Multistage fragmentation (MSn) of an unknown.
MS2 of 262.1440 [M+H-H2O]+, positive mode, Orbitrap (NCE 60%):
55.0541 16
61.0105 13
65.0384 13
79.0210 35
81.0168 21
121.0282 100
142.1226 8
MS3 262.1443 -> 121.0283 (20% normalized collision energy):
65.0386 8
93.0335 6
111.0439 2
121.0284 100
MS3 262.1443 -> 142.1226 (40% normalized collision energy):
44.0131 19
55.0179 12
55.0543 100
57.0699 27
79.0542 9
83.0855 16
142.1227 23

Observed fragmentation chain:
C15H20NO3+ -(C8H15NO)-> C7H5O2+
C15H20NO3+ -(C7H4O2)-> C8H16NO+
1. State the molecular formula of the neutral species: C15H21NO4
2. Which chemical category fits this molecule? Benzoic acids and derivatives
3. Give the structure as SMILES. C(CCCCC(=O)O)CCNC(=O)c1ccccc1O
4. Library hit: Salcaprozic acid
